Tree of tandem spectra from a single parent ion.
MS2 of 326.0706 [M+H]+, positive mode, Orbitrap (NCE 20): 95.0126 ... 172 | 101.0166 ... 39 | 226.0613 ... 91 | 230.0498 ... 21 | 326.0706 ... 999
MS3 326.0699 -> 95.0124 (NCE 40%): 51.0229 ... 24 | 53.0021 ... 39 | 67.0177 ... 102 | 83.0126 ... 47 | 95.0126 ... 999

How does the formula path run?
C15H12N5O2S+ -(C10H9N5S)-> C5H3O2+
Candidate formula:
C15H11N5O2S
Assigned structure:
Cc1nnc2sc(-c3ccc(NC(=O)c4ccco4)cc3)nn12
What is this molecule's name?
N-[4-(3-methyl[1,2,4]triazolo[3,4-b][1,3,4]thiadiazol-6-yl)phenyl]-2-furamide
